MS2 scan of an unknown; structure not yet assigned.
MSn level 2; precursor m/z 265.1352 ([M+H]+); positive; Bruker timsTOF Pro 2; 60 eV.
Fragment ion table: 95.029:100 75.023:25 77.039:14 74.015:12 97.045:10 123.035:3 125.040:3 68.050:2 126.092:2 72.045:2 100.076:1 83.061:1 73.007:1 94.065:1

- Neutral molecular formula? C14H17FN2O2
- Annotation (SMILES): CCN(CC(C)C#N)C(=O)COc1ccc(F)cc1
